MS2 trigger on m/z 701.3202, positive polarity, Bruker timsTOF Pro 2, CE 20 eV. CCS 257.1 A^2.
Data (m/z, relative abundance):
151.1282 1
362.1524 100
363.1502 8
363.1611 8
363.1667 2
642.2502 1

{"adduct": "[2M+Na]+", "neutral_mass": "339.1646", "formula": "C18H23F2NO3", "precursor_ion": "C36H46F4N2NaO6+", "groups": "carboxylic acid; alcohol; tertiary amine; benzene ring; piperidine; pyrrolidine; aryl fluoride", "name": "4-{3-[(2,4-difluorophenyl)methyl]-3-hydroxy-8-azabicyclo[3.2.1]octan-8-yl}butanoic acid", "smiles": "O=C(O)CCCN1C2CCC1CC(O)(Cc1ccc(F)cc1F)C2"}
